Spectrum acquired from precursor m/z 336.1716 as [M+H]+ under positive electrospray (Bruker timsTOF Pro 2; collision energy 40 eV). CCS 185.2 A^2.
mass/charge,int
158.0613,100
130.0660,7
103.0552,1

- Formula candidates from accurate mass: C15H24F3N3S (+0.1 ppm), C20H21N3O2 (+2.8 ppm), C12H25N5O4S (+4.8 ppm); 36 CHNOPSFCl formulas within 10 ppm
- Which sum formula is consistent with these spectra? C20H21N3O2
- Top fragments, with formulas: 158.0613 C10H8NO+, 130.0660 C9H8N+
- Proposed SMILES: Cn1cc(C(=O)N2CCN(c3ccccc3O)CC2)c2ccccc21
